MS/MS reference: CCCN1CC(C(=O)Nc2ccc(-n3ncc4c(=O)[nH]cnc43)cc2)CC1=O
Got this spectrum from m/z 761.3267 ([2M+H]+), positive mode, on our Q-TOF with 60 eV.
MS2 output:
228.0878 100 C11H10N5O+
72.0816 69 C4H10N+
310.0933 12 C15H12N5O3+
201.0728 6
127.0961 5
Collision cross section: 274.4
